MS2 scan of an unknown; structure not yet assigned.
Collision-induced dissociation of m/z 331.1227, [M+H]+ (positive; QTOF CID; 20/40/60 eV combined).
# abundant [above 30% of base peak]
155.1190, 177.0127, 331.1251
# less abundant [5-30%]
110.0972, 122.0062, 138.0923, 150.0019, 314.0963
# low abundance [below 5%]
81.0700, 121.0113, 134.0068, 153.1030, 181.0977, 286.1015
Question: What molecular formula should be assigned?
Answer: C16H18N4O2S
Question: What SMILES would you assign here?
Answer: NC(=O)C12CCCC1CN(C(=O)c1c[nH]nc1-c1ccsc1)C2
